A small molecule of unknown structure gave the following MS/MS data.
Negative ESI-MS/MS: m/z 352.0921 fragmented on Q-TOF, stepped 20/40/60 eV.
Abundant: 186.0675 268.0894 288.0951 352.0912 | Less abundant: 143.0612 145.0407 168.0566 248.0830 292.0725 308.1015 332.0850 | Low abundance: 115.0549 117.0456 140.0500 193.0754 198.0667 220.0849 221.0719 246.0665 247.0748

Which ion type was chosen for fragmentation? [M-H]-. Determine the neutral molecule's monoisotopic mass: 353.0987. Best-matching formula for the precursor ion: C16H13F3N3O3-. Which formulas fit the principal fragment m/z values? 332.0850 C16H12F2N3O3-; 308.1015 C15H13F3N3O-; 288.0951 C15H12F2N3O-; 268.0894 C15H11FN3O-; 248.0830 C15H10N3O-; 186.0675 C10H8N3O-; 168.0566 C10H6N3-; 143.0612 C9H7N2-. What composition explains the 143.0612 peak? C9H7N2-. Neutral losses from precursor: FH (hydrogen fluoride) to 332.0850, CO2 (carbon dioxide) to 308.1015. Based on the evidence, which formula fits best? C16H14F3N3O3. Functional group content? carboxylic acid, amide, benzene ring, pyrrolidine, pyrazole, trifluoromethyl. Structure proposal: O=C(O)C1CN(C(=O)c2cc(-c3ccccc3)[nH]n2)CC1C(F)(F)F. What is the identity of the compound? (3S,4S)-1-(5-phenyl-1H-pyrazole-3-carbonyl)-4-(trifluoromethyl)pyrrolidine-3-carboxylic acid.
